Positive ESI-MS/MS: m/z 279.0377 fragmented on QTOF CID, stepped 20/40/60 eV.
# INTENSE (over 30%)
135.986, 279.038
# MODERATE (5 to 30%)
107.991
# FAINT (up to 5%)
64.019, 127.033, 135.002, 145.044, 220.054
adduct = [M+H]+
candidate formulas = C15H9ClF2O (-2.1 ppm), C11H10N4OS2 (+3.0 ppm), C7H11Cl2F3N4 (-3.1 ppm), C8H8F2N4O3S (+6.9 ppm), C15H6N2O4 (-8.4 ppm); 56 CHNOPSFCl formulas within 10 ppm
formula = C11H10N4OS2
smiles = n1nc(NC(=O)c2sccc2C#N)sc1CCC
